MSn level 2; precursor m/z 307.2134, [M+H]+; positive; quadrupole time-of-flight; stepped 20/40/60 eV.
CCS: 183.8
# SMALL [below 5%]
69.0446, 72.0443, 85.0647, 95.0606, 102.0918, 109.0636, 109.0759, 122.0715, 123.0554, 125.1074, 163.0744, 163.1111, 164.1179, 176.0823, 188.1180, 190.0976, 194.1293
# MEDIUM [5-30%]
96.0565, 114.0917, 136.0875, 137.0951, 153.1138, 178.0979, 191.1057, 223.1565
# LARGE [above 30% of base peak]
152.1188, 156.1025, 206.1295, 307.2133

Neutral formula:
C16H26N4O2
Structure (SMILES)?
CC(C)(C)C(=O)NCCC(=O)Nc1cnc(C(C)(C)C)nc1
Name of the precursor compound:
N-{2-[(2-tert-butylpyrimidin-5-yl)carbamoyl]ethyl}-2,2-dimethylpropanamide
